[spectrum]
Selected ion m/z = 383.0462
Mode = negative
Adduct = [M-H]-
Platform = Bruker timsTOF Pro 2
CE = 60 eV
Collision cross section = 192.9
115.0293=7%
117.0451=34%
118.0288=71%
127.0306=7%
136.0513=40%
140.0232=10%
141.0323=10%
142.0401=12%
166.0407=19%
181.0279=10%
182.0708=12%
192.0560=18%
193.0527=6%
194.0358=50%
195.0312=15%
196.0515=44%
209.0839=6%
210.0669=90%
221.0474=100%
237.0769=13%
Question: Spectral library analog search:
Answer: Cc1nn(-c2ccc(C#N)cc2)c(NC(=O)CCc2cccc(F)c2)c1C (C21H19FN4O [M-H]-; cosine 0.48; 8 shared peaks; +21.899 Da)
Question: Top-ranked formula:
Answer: C19H14Cl2N4O
Question: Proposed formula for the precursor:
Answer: C19H13Cl2N4O-
Question: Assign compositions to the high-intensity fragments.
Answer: 237.0769 C13H9N4O-, 192.0560 C12H6N3-, 182.0708 C11H8N3-, 136.0513 C6H6N3O-, 118.0288 C7H4NO-
Question: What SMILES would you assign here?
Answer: Cc1nn(-c2ccc(C#N)cc2)c(NC(=O)c2cc(Cl)cc(Cl)c2)c1C
